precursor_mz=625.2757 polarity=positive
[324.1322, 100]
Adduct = [2M+Na]+
Formula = C16H19N3O3
Precursor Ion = C32H38N6NaO6+
Rdbe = 9
Instrument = Bruker timsTOF Pro 2
Collision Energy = 40 eV
Ccs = 242.7
